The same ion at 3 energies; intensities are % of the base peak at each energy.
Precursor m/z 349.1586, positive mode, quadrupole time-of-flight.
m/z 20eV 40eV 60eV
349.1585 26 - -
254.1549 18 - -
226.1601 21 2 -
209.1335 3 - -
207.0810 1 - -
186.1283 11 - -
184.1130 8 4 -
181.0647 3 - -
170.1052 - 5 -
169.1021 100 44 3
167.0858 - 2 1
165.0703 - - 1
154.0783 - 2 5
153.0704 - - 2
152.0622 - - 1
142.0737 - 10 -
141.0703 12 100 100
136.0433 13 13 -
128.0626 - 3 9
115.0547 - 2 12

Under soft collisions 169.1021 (C13H13+) leads; under hard collisions 141.0703 (C11H9+) leads.
adduct: [M+H]+
fragments: 254.1549 C17H20NO+; 226.1601 C16H20N+; 186.1283 C13H16N+; 169.1021 C13H13+; 141.0703 C11H9+; 136.0433 C4H10NO2S+
formula: C18H24N2O3S
smiles: CC(Cc1ccc2ccccc2c1)NC(=O)C(C)(C)NS(C)(=O)=O
